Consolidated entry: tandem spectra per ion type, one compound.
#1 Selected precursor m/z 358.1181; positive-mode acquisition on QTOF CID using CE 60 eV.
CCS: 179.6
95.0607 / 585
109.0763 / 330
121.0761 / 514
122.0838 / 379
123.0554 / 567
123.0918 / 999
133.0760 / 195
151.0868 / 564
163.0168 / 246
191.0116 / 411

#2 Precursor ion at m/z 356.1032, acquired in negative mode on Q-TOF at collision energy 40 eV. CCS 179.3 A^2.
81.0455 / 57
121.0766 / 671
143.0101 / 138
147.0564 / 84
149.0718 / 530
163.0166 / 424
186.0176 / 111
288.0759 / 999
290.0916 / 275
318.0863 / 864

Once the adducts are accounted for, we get 357.1108 from 358.1181 as [M+H]+; 357.1105 from 356.1032 as [M-H]-.
Write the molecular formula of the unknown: C16H15F4N3O2. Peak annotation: from the [M-H]- precursor, 318.0863 C16H11F3N3O-, 288.0759 C15H9F3N3-, 163.0166 C7H3F4-, 149.0718 C8H9N2O-, 121.0766 C7H9N2-. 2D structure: Cc1c[nH]c(C2(NC(=O)c3cccc(C(F)(F)F)c3F)CCOC2)n1.
